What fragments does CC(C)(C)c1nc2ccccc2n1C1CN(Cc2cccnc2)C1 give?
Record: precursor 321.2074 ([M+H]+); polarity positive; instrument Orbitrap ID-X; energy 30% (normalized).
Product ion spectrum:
strong [> 30 %]: 92.049 [C6H6N+], 147.091 [C9H11N2+], 106.065 [C7H8N+]
medium [5–30 %]: 42.034 [C2H4N+], 120.080 [C8H10N+], 321.207 [C20H25N4+], 121.075 [C7H9N2+]
weak [≤ 5 %]: 141.070, 187.123 [C12H15N2+]
